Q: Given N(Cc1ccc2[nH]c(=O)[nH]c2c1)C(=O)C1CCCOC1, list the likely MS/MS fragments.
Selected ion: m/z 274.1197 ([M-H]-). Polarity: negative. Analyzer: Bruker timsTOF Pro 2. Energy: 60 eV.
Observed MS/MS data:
         m/z    INTENSITY        label
--------------------------------------
     90.0350           39
     98.0605          142      C5H8NO-
    117.0457          999      C7H5N2-
    128.0715          220    C6H10NO2-
    133.0388           76     C7H5N2O-
    145.0403          448     C8H5N2O-
CCS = 175.9
